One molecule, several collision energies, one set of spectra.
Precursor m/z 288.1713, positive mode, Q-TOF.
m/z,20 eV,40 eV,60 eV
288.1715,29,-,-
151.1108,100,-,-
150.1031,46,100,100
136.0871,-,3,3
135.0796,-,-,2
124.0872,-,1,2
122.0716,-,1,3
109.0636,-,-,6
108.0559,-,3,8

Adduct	[M+H]+
Formula	C16H21N3O2
Smiles	CCOc1ccc(OC(C)c2nnc3n2CCCC3)cc1
